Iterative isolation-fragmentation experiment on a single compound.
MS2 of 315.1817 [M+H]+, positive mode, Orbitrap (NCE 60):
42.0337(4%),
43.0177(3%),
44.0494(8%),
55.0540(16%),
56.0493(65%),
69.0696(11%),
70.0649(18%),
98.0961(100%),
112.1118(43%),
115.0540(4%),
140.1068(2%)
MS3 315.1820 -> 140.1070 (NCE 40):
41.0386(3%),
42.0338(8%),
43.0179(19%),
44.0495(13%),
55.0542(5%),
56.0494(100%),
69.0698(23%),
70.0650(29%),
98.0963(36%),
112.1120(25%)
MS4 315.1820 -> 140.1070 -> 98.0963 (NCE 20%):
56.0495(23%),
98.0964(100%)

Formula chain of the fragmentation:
C17H23N4O2+ -(C9H9N3O)-> C8H14NO+ -(C2H2O)-> C6H12N+
1. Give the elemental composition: C17H22N4O2
2. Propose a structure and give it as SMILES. CC1CCN(C(=O)Cn2cc(C(O)c3ccccc3)nn2)CC1
